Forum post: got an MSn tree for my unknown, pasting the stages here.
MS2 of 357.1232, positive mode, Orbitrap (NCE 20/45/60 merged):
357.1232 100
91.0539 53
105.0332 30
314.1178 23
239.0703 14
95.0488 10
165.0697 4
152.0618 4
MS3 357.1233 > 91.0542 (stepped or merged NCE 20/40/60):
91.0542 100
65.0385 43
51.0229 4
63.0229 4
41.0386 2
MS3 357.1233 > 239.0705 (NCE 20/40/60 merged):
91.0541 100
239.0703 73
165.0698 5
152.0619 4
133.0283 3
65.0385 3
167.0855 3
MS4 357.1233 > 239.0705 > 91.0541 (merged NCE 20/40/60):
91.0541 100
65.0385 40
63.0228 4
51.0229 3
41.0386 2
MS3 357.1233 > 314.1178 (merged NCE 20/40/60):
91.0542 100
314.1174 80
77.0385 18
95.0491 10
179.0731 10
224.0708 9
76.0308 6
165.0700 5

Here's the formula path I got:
C22H17N2O3+ -(C15H10N2O3)-> C7H7+
C22H17N2O3+ -(CHNO)-> C21H16NO2+
adduct: [M+H]+
formula: C22H16N2O3
smiles: c1(-c2nnc(-c3ccccc3)o2)cccc(C(=O)OCc2ccccc2)c1
